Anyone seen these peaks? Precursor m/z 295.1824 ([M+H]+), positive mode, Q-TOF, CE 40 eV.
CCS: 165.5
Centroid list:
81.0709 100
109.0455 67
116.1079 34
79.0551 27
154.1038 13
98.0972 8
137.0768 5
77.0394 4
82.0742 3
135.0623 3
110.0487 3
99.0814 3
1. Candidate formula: C16H23FN2O2
2. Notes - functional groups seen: alcohol; urea; benzene ring; aryl fluoride
3. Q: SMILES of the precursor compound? O=C(NCCCc1cccc(F)c1)NC1CCCC1CO
